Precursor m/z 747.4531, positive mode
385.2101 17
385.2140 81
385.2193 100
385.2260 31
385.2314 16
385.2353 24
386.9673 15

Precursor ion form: [2M+Na]+. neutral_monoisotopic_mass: 362.2318. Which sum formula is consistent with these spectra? C19H30N4O3. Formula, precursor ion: C38H60N8NaO6+. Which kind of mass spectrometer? Bruker timsTOF Pro 2. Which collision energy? 20 eV. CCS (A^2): 284.2.
